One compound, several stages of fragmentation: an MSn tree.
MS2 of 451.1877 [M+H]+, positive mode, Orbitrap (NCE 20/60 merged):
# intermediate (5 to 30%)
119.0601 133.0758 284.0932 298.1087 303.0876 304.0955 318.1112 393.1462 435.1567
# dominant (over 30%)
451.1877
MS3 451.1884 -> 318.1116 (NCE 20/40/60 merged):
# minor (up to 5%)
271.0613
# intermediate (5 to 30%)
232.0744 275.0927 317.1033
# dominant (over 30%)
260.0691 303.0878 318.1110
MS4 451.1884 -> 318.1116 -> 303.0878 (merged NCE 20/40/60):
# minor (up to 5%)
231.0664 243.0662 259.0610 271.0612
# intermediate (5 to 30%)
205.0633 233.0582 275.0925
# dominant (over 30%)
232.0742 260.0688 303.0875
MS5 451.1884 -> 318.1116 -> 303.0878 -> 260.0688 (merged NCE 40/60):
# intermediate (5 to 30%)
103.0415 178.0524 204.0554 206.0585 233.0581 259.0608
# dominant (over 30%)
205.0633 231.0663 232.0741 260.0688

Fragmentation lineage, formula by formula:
C26H23N6O2+ -(C8H9N2)-> C18H14N4O2+ -(CH3)-> C17H11N4O2+
Question: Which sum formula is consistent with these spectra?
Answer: C26H22N6O2
Question: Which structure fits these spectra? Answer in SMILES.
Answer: COc1cc(OC)cc(-n2c(N)c(-c3nc4ccccc4n3C)c3nc4ccccc4nc32)c1
